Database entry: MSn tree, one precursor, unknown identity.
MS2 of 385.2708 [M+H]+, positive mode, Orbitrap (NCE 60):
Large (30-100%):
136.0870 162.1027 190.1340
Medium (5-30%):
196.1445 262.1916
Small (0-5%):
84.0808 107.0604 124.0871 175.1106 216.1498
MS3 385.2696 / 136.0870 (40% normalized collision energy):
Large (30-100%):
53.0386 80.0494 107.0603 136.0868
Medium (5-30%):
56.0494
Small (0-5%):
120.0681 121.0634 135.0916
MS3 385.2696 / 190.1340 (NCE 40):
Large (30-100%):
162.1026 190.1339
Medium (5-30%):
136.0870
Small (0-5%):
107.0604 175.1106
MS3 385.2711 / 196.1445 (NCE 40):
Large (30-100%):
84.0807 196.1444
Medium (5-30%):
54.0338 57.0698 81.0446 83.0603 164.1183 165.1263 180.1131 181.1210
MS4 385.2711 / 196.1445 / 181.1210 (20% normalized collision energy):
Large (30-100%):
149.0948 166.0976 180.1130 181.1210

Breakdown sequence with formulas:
C21H33N6O+, minus C14H23N3O gives C7H10N3+
C21H33N6O+, minus C10H17N3O gives C11H16N3+
C21H33N6O+, minus C11H15N3 gives C10H18N3O+, minus CH3 gives C9H15N3O+
formula: C21H32N6O
smiles: CCc1cc(N2CCCC(Nc3cc(COC)nc(C(C)(C)C)n3)C2)ncn1
